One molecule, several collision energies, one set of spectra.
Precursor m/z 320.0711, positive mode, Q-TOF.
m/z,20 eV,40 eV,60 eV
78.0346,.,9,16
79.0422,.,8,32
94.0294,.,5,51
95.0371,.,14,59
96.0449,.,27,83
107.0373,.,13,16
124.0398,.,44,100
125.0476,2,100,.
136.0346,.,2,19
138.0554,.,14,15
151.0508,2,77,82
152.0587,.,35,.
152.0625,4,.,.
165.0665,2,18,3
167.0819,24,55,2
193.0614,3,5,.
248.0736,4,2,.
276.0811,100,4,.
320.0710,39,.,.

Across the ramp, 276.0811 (C13H14N3O2S+) is the base peak at the low end and 124.0398 (C6H6NO2+) at the high end.
1. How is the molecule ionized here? [M+H]+
2. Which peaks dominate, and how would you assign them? 276.0811 C13H14N3O2S+, 138.0554 C7H8NO2+, 125.0476 C6H7NO2+, 124.0398 C6H6NO2+, 107.0373 C6H5NO+, 96.0449 C5H6NO+, 95.0371 C5H5NO+, 94.0294 C5H4NO+
3. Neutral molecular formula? C14H13N3O4S
4. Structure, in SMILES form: O(C)c1c(OC)ccnc1Cn1nc(-c2cccs2)oc1=O
5. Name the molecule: 3-[(3,4-dimethoxypyridin-2-yl)methyl]-5-(thiophen-2-yl)-2,3-dihydro-1,3,4-oxadiazol-2-one
